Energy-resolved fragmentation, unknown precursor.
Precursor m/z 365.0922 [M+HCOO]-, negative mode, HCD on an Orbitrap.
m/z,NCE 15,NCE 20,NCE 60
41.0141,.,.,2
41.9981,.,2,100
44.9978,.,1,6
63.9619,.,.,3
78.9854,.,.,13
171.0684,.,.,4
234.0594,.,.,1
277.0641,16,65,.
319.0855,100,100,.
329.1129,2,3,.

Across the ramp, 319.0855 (C14H15N4O3S-) is the base peak at the low end and 41.9981 (CNO-) at the high end.
FRAGMENTS	319.0855 C14H15N4O3S-, 78.9854 CH3O2S-, 41.9981 CNO-
FORMULA	C14H16N4O3S
NAME	Eniporide
SMILES	Cc1cc(-n2cccc2)c(S(C)(=O)=O)cc1C(=O)N=C(N)N
